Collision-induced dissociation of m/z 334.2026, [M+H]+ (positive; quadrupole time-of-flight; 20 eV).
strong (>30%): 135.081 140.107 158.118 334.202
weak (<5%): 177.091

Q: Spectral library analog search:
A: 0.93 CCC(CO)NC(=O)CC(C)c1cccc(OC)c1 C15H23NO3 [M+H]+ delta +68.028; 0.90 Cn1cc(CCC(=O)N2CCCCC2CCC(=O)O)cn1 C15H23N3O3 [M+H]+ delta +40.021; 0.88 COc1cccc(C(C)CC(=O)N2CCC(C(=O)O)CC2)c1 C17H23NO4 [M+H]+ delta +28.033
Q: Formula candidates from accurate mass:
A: C19H27NO4 (+3.9 ppm), C9H26ClF2N9 (-4.4 ppm), C14H25F2N5O2 (-6.9 ppm), C10H26F3N7S (+9.2 ppm); 21 CHNOPSFCl formulas within 10 ppm
Q: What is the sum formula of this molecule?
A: C19H27NO4
Q: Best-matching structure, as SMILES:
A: COc1ccccc1C(C)CC(=O)N1CCCCC1CCC(=O)O
